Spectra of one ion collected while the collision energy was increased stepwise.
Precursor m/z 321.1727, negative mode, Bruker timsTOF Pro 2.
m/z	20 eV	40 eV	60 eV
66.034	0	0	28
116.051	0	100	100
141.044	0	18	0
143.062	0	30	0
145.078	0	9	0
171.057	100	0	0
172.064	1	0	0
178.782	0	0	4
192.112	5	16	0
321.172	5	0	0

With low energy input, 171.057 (C10H7N2O-) is the prominent product ion; with high energy input, 116.051 (C8H6N-) is.
Question: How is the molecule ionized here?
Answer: [M-H]-
Question: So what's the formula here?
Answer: C19H22N4O
Question: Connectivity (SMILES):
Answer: O=C(NCc1cc2ccccc2[nH]1)N1CCC(n2cccc2)CC1
Question: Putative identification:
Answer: N-[(1H-indol-2-yl)methyl]-4-(1H-pyrrol-1-yl)piperidine-1-carboxamide
